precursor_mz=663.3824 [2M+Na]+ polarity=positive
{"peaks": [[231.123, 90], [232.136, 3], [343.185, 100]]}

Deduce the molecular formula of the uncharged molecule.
C15H24N6O2
SMILES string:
C(C)(C)c1nc(CNC2CCCCC2n2cc(CO)nn2)no1
MS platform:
Bruker timsTOF Pro 2
Energy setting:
40 eV
